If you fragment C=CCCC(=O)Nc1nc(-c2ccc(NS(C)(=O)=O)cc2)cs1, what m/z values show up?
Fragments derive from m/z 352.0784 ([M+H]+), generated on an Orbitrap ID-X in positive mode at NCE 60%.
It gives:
55.0542: I = 7
131.0604: I = 5
132.0681: I = 26
163.0325: I = 13
164.0402: I = 10
190.0434: I = 15
191.0511: I = 100
